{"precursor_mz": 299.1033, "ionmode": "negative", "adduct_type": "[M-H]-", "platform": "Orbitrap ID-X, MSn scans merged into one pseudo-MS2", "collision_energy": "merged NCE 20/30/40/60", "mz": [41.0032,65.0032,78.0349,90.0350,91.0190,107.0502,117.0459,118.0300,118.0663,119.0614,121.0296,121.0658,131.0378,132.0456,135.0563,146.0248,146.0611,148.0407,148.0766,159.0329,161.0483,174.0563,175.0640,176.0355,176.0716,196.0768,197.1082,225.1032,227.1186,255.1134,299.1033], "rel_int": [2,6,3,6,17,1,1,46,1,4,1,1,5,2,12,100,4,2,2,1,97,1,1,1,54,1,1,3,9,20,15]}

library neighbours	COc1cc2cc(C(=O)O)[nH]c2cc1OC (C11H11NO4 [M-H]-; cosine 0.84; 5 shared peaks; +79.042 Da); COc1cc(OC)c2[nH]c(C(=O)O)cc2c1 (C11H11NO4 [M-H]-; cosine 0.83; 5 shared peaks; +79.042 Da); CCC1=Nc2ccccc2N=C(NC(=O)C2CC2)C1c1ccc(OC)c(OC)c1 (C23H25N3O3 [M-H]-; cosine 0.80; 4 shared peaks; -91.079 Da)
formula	C16H16N2O4
fragments	255.1134 C15H15N2O2-, 227.1186 C14H15N2O-, 176.0716 C10H10NO2-, 161.0483 C9H7NO2-, 146.0248 C8H4NO2-, 135.0563 C7H7N2O-, 118.0300 C7H4NO-, 91.0190 C6H3O-
neutral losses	CO2 (carbon dioxide) to 255.1134
groups	carboxylic acid; amide; methoxy; benzene ring; pyridine
smiles	COc1cccc(CN(C)C(=O)c2ccc(C(=O)O)cn2)c1
